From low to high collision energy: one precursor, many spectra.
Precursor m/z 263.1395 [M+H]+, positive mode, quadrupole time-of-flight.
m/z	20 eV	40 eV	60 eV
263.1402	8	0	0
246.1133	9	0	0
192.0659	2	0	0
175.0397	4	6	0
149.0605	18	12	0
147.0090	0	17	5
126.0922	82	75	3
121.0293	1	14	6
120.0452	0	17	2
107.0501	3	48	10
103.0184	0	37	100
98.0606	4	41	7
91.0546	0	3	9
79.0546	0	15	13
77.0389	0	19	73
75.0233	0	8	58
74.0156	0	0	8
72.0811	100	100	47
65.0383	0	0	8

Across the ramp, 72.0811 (C4H10N+) is the base peak at the low end and 103.0184 (C7H3O+) at the high end.
Write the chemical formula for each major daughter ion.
149.0605 C9H9O2+, 126.0922 C7H12NO+, 121.0293 C7H5O2+, 120.0452 C7H6NO+, 107.0501 C7H7O+, 103.0184 C7H3O+, 98.0606 C5H8NO+, 79.0546 C6H7+
Which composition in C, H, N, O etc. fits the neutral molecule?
C14H18N2O3
What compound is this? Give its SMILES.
CN(C(=O)CCOc1ccc(C(N)=O)cc1)C1CC1
